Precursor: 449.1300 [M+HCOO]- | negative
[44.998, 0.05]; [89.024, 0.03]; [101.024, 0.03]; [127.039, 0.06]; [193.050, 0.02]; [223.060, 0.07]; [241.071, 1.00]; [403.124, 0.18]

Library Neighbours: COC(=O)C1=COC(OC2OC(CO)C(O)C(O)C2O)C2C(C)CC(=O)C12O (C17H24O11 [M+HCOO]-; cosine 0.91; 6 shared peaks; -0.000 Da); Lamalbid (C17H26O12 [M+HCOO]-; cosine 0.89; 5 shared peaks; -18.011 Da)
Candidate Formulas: C17H24O11 (-0.2 ppm), C17H15F3N8O (-0.7 ppm), C16H22F2N4O4S (-2.9 ppm), C18H26ClFN2O3S (-4.6 ppm); 80 CHNOPSFCl formulas within 5 ppm
Formula: C17H24O11
Precursor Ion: C18H25O13-
Neutral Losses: CH2O2 (formic acid from the adduct) to 403.124
Rdbe: 6
Class: Prenol lipids / Terpene glycosides
Np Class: Terpenoids; Monoterpenoids; Iridoids monoterpenoids
Smiles: COC(=O)C1=COC(OC2OC(CO)C(O)C(O)C2O)C2C1C=CC2(O)CO
Name: Gardenoside
Reported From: Gardenia jasminoides, Galium mollugo, among others
Instrument: Orbitrap ID-X
Collision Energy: NCE 20
